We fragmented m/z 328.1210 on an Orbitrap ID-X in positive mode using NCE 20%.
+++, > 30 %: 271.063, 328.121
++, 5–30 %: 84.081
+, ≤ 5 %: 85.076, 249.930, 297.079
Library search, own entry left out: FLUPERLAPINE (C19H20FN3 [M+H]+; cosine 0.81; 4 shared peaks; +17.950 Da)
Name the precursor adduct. [M+H]+
Give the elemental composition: C18H18ClN3O
Putative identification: loxapine
Best-matching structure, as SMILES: CN1CCN(C2=Nc3ccccc3Oc3ccc(Cl)cc32)CC1
